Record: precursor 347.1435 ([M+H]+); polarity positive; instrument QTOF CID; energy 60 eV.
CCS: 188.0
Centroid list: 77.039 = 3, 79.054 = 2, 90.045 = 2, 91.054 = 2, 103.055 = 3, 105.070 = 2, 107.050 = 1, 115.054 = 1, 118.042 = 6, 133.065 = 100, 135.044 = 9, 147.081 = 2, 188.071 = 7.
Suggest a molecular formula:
C18H22N2O3S
Enter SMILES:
COc1ccc(-c2cnc(CCC(=O)N3CCCSCC3)o2)cc1
